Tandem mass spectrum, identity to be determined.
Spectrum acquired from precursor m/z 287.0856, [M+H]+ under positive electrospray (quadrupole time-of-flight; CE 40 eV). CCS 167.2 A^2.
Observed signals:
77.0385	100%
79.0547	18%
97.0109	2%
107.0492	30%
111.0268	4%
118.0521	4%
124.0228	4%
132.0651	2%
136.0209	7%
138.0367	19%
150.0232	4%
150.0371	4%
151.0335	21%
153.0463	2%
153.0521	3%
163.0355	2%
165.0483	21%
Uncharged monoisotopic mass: 286.0776. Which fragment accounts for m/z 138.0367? C7H8NS+. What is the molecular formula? C15H14N2O2S. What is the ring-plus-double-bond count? 10. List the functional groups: amide; nitrile; benzene ring; thiophene. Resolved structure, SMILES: Cc1sc(NC(=O)COc2ccccc2)c(C#N)c1C.
